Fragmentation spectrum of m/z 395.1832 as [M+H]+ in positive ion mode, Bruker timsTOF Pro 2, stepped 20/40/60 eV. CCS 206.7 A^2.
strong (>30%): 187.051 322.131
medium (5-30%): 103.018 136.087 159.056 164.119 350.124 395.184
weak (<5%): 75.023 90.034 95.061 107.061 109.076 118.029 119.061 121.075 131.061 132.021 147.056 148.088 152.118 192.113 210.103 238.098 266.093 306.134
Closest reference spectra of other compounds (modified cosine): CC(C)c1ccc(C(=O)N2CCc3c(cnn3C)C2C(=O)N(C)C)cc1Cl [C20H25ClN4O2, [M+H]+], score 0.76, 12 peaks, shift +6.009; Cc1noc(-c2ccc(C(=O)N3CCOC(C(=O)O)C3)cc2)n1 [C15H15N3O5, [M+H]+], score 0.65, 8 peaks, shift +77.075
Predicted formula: C20H22N6O3
What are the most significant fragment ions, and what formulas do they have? 350.124 C18H16N5O3+; 322.131 C17H16N5O2+; 187.051 C10H7N2O2+; 164.119 C9H14N3+; 159.056 C9H7N2O+; 148.088 C8H10N3+; 136.087 C7H10N3+; 103.018 C7H3O+
Sum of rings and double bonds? 13
Molecular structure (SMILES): Cc1noc(-c2ccc(C(=O)N3CCc4c(cnn4C)C3C(=O)N(C)C)cc2)n1
